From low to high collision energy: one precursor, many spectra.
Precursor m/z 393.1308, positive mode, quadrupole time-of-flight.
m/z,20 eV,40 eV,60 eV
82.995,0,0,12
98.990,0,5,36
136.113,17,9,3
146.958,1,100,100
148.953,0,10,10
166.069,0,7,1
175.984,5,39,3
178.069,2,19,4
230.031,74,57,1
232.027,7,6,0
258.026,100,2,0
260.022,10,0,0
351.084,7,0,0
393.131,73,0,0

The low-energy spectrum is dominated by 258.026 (C10H12NO3S2+), the high-energy spectrum by 146.958 (C4H3O2S2+).
ADDUCT: [M+H]+
FRAGMENTS: 258.026 C10H12NO3S2+; 230.031 C9H12NO2S2+; 175.984 C5H6NO2S2+; 146.958 C4H3O2S2+; 136.113 C9H14N+; 82.995 C4H3S+
FORMULA: C19H24N2O3S2
SMILES: c1ccsc1S(=O)(=O)N1CCCC(C(=O)Nc2ccccc2C(C)C)C1
NAME: N-[2-(propan-2-yl)phenyl]-1-(thiophene-2-sulfonyl)piperidine-3-carboxamide
